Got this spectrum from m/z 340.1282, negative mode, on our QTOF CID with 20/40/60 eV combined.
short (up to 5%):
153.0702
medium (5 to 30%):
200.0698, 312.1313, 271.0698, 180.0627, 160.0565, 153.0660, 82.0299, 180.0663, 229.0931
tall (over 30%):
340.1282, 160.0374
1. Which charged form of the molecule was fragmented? [M-H]-
2. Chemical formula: C16H18F3N3O2
3. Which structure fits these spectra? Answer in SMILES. O=C1CCC(C(=O)N2CCN(c3ccc(C(F)(F)F)cc3)CC2)N1
